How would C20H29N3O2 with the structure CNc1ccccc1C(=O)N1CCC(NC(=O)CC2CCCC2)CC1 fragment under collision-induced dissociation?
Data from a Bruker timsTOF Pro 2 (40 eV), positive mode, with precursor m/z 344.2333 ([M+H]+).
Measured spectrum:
[77.0397[0.03] 79.0556[0.03] 91.0550[0.07] 106.0659[0.11] 116.0503[0.14] 134.0610[1.00]]
